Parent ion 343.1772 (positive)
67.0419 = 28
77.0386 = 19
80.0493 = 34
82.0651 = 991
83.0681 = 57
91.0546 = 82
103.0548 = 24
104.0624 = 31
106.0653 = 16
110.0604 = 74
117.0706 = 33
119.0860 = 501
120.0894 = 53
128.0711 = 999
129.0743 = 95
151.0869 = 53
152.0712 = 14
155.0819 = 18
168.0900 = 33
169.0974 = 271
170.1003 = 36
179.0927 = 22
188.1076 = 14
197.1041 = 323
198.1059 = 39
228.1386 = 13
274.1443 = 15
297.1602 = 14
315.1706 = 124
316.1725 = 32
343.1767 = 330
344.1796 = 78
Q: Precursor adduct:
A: [M+H]+
Q: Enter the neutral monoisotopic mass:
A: 342.1692
Q: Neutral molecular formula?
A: C18H22N4O3
Q: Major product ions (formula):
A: 128.0711 C6H10NO2+; 119.0860 C9H11+; 82.0651 C5H8N+
Q: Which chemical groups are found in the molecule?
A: carboxylic acid, amide, benzene ring
Q: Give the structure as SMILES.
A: CCc1cccc(CC(=O)NC2CC(C(=O)O)CC2n2ccnn2)c1
Q: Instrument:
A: Bruker timsTOF Pro 2
Q: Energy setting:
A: stepped 20/40/60 eV
Q: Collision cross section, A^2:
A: 173.7
